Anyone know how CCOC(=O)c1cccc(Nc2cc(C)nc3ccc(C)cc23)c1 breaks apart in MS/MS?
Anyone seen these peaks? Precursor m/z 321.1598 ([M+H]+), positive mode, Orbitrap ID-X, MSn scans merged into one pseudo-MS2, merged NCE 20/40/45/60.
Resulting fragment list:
132.0807 (4), 156.0806 (2), 157.0884 (4), 232.0995 (4), 233.1073 (2), 245.1073 (3), 247.1229 (10), 249.1385 (13), 293.1285 (100), 321.1603 (43)
